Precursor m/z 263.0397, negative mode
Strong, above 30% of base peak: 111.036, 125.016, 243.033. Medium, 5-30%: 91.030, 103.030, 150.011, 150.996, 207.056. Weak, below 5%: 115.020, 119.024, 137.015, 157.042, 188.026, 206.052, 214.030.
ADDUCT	[M-H]-
CANDIDATE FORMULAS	C5H12Cl2F2N6 (+0.5 ppm), C13H10ClFN2O (+1.5 ppm), C11H14F2OS2 (+5.9 ppm); 37 CHNOPSFCl formulas within 10 ppm
FORMULA	C13H10ClFN2O
FRAGMENTS	243.033 C13H8ClN2O-; 207.056 C13H7N2O-; 150.011 C8H5ClN-; 125.016 C7H6Cl-; 111.036 C5H4FN2-
NEUTRAL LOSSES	FH (hydrogen fluoride) to 243.033
SMILES	O=C(Cc1ccc(Cl)cc1)Nc1ccncc1F
INSTRUMENT	Bruker timsTOF Pro 2
COLLISION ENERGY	40 eV
CCS	158.9
